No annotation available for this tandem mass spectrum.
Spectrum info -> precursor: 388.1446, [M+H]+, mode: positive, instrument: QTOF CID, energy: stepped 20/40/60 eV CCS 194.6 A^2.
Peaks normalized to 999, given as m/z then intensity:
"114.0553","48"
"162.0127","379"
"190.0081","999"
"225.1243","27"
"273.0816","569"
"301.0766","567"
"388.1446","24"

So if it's [M+H]+, the molecule itself is 388.1446 - 1.0073 = 387.1373 Da.
Elemental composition C18H21N5O3S (+2.1 ppm, RDBE 11), picked from 111 formulas within 10 ppm.
The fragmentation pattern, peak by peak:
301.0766 C14H13N4O2S+, loss of morpholine (C4H9NO)
273.0816 C13H13N4OS+, loss of C5H9NO2
190.0081 C8H4N3OS+, loss of C10H18N2O2
162.0127 C7H4N3S+, loss of C11H18N2O3
114.0553 C5H8NO2+, loss of C13H14N4OS
Fragment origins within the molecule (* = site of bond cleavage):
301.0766 *C(=O)C1CCCCN1C(=O)c1cnc(-c2ncccn2)s1
273.0816 *C1CCCCN1C(=O)c1cnc(-c2ncccn2)s1
190.0081 *C(=O)c1cnc(-c2ncccn2)s1
162.0127 *c1cnc(-c2ncccn2)s1
Our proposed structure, O=C(C1CCCCN1C(=O)c1cnc(-c2ncccn2)s1)N1CCOCC1, matches the formula C18H21N5O3S.
